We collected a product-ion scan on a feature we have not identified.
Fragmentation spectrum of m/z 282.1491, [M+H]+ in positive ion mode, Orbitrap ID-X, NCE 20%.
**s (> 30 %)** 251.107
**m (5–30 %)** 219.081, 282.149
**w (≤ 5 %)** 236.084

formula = C18H19NO2
smiles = COc1cc2c3c(c1O)-c1ccccc1CC3N(C)CC2
name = (-)-Lirinidine
